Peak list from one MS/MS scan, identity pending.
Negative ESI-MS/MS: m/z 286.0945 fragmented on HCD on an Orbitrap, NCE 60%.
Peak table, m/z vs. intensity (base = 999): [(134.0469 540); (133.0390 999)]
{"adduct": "[M+HCOO]-", "formula": "C12H11N5O", "smiles": "Oc1cccc(CNc2ncnc3nc[nH]c23)c1"}
